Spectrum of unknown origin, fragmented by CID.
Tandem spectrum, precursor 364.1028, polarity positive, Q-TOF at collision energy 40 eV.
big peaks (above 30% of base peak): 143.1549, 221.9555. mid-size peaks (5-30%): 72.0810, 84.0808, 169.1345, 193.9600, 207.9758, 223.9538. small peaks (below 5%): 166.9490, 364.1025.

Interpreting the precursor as [M+H]+ gives M = 364.1028 - 1.0073, i.e. 363.0955 Da.
Elemental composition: C17H22BrN3O, +2.5 ppm, RDBE 8.
Assign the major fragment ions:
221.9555 C9H5BrNO+, loss of C8H18N2
193.9600 C8H5BrN+, loss of C9H18N2O
169.1345 C9H17N2O+, loss of C8H6BrN
143.1549 C8H19N2+, loss of C9H4BrNO
84.0808 C5H10N+, loss of C12H13BrN2O
72.0810 C4H10N+, loss of C13H13BrN2O
Everything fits {[1-(4-bromo-1H-indole-2-carbonyl)pyrrolidin-3-yl]methyl}(ethyl)methylamine, C17H22BrN3O, SMILES CCN(C)CC1CCN(C(=O)c2cc3c(Br)cccc3[nH]2)C1.
